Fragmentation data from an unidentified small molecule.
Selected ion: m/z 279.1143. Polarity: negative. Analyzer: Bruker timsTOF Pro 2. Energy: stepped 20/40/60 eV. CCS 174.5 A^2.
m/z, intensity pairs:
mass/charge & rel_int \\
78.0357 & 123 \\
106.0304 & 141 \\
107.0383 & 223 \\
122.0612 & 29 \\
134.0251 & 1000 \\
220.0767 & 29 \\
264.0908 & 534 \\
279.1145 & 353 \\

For [M-H]- the neutral molecule weighs 279.1143 + 1.0073 = 280.1216.
A 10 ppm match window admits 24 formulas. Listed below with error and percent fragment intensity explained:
C9H18ClFN6O +0.4 ppm, 93%
C17H16N2O2 +1.4 ppm, 100%
C14H17FN2O3 -2.7 ppm, 99%
C17H16N2O2 is favoured by the fragmentation data (+1.4 ppm; RDBE 11).
Fragment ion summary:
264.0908 C16H12N2O2-, loss of a methyl radical (CH3)
134.0251 C7H4NO2-, loss of C10H11N
107.0383 C6H5NO-, loss of C11H10NO
106.0304 C6H4NO-, loss of C11H11NO
78.0357 C5H4N-, loss of C12H11NO2
Solution: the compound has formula C17H16N2O2 and SMILES C#Cc1cccc(NCC(=O)Nc2ccc(OC)cc2)c1.
